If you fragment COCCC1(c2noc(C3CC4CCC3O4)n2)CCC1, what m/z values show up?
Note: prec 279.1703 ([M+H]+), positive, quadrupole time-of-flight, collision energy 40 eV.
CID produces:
{"data": [[77.0394, 0.41], [79.0549, 1.00], [81.0343, 0.44], [81.0705, 0.40], [95.0494, 0.14], [95.0608, 0.33], [97.0652, 0.24], [97.0765, 0.19], [110.0603, 0.37], [123.0922, 0.97], [138.0923, 0.18], [147.0921, 0.14], [175.0871, 0.29], [191.1184, 0.18], [219.1137, 0.44], [247.1444, 0.19]]}
